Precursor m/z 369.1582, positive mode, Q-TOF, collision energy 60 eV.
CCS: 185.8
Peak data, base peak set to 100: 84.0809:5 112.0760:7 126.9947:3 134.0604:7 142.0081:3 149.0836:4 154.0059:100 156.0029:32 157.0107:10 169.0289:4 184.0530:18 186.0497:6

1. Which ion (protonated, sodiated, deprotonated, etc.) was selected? [M+H]+
2. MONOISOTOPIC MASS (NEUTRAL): 368.1503
3. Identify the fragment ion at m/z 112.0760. C6H10NO+
4. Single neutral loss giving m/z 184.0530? C9H15NO3
5. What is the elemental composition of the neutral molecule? C18H25ClN2O4
6. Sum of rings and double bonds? 7
7. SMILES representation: CCOC(=O)C1CCN(C(=O)C(C)Nc2cc(Cl)ccc2OC)CC1
